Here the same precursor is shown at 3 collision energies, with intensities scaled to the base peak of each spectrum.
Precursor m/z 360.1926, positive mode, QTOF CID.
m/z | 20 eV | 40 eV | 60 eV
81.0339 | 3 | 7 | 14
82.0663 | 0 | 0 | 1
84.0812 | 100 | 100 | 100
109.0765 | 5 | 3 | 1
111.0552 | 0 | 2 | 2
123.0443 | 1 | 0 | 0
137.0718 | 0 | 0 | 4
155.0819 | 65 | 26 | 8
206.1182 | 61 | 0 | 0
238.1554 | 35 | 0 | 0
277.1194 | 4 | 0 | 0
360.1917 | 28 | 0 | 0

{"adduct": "[M+H]+", "fragments": "238.1554 C12H20N3O2+; 206.1182 C12H16NO2+; 155.0819 C7H11N2O2+; 84.0812 C5H10N+; 81.0339 C5H5O+", "formula": "C19H25N3O4", "smiles": "O=C(CCc1ccco1)N1CCCCC1c1nnc(C2CCOCC2)o1", "name": "3-(furan-2-yl)-1-{2-[5-(oxan-4-yl)-1,3,4-oxadiazol-2-yl]piperidin-1-yl}propan-1-one"}
